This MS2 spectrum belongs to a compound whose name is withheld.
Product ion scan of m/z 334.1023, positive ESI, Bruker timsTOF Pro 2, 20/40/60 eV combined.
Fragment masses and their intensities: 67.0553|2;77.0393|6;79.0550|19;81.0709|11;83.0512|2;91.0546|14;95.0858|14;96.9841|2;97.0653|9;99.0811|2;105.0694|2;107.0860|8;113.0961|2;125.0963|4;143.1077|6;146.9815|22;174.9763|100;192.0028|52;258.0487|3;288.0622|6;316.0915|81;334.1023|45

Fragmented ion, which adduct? [M+H]+. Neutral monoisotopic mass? 333.0943. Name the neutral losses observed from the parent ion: H2O (water) to 316.0915. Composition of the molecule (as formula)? C15H18ClF2NO3. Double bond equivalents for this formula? 6. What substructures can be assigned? amide, alcohol, benzene ring, aryl fluoride, aryl chloride. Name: 4-chloro-2,5-difluoro-N-[3-hydroxy-1-(oxan-4-yl)propyl]benzamide. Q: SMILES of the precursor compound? C1CC(C(CCO)NC(=O)c2cc(F)c(Cl)cc2F)CCO1.
